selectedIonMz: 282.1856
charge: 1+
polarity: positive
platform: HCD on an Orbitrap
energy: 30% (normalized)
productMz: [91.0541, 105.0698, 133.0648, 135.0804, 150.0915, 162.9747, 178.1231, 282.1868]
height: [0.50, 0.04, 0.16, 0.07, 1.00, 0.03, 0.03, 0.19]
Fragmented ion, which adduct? [M+H-H2O]+. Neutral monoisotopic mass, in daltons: 299.1885. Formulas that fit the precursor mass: C12H25N7S (-1.1 ppm), C19H25NO2 (+1.2 ppm), C14H28F3NS (-1.9 ppm); 9 CHNOPSFCl formulas within 5 ppm. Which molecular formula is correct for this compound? C19H25NO2. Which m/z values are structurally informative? 91.0541 = benzyl/tropylium. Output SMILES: Oc1ccc(C(O)C(C)NC(C)CCc2ccccc2)cc1. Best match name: Lopac-N-153.
